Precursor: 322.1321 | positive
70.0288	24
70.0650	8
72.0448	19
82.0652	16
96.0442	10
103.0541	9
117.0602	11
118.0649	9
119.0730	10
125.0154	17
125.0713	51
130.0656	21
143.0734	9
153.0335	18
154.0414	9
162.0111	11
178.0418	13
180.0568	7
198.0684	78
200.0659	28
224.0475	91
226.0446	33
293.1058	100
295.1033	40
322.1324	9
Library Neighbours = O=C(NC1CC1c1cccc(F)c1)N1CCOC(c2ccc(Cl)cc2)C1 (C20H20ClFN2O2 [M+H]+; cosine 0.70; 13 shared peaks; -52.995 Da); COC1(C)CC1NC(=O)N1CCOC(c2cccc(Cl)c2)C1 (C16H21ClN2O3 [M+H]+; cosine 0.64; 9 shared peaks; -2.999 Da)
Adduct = [M+H]+
Neutral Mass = 321.1244
Candidate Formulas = C11H17F2N5O4 (-0.1 ppm), C16H20ClN3O2 (+1.3 ppm), C9H17ClFN9O (+6.1 ppm), C12H24N3O3PS (-8.6 ppm); 46 CHNOPSFCl formulas within 10 ppm
Formula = C16H20ClN3O2
Fragments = 293.1058 C15H18ClN2O2+; 224.0475 C11H11ClNO2+; 198.0684 C10H13ClNO+; 130.0656 C9H8N+; 125.0713 C6H9N2O+; 125.0154 C7H6Cl+; 72.0448 C3H6NO+; 70.0288 C3H4NO+
Diagnostic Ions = 125.0154 = chlorobenzyl
Name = (2S)-N-[(1R,5S,6R)-3-azabicyclo[3.1.0]hexan-6-yl]-2-(4-chlorophenyl)morpholine-4-carboxamide
Smiles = O=C(NC1C2CNCC21)N1CCOC(c2ccc(Cl)cc2)C1
Instrument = Bruker timsTOF Pro 2
Collision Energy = 20/40/60 eV combined
Ccs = 183.5
